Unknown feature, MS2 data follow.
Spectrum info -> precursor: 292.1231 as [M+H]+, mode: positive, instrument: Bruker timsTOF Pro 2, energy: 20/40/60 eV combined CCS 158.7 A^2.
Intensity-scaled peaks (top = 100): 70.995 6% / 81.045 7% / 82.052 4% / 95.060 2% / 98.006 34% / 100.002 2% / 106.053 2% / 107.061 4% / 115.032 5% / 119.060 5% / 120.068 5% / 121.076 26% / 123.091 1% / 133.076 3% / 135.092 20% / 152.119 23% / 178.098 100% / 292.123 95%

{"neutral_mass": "291.1154", "precursor_ion": "C13H18N5OS+", "fragments": "178.098 C9H12N3O+; 152.119 C8H14N3+; 135.092 C8H11N2+; 121.076 C7H9N2+; 120.068 C7H8N2+; 115.032 C4H7N2S+; 98.006 C4H4NS+; 81.045 C4H5N2+", "formula": "C13H17N5OS", "rdbe": "8", "smiles": "O=C(NCc1cscn1)NCC1CCn2ccnc2C1", "name": "3-({5H,6H,7H,8H-imidazo[1,2-a]pyridin-7-yl}methyl)-1-[(1,3-thiazol-4-yl)methyl]urea"}
